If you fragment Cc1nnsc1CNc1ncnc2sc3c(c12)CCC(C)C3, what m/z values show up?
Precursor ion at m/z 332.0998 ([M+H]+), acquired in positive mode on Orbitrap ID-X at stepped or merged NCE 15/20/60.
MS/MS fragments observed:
**Less abundant (5 to 30%)** 102.037,112.021,167.994,195.004,332.100 [C15H18N5S2+]
**Abundant (over 30%)** 85.011,237.051,304.093
